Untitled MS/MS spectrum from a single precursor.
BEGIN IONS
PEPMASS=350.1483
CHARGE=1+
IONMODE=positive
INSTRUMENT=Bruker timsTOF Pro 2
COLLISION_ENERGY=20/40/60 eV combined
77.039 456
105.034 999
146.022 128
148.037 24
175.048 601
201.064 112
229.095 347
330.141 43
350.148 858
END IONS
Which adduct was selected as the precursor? [M+H]+. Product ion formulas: 330.141 C18H18F2N3O+, 229.095 C11H12F3N2+, 201.064 C9H8F3N2+, 175.048 C7H6F3N2+, 146.022 C6H3F3N+, 105.034 C7H5O+, 77.039 C6H5+. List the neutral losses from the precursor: FH (hydrogen fluoride) to 330.141. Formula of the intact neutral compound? C18H18F3N3O. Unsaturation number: 10. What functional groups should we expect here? amide; aniline nitrogen; benzene ring; pyridine; piperidine; trifluoromethyl. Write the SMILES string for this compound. O=C(NC1CCN(c2ccc(C(F)(F)F)cn2)CC1)c1ccccc1.
